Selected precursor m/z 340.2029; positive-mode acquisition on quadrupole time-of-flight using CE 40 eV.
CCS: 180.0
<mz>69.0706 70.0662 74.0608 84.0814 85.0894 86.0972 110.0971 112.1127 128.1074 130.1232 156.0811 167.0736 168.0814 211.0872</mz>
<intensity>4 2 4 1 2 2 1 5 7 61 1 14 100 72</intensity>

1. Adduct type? [M+H]+
2. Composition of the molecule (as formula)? C20H25N3O2
3. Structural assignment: CCC1(C)CN(C(=O)NCc2cccc(-c3ccccn3)c2)CCO1
4. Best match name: 2-ethyl-2-methyl-N-{[3-(pyridin-2-yl)phenyl]methyl}morpholine-4-carboxamide
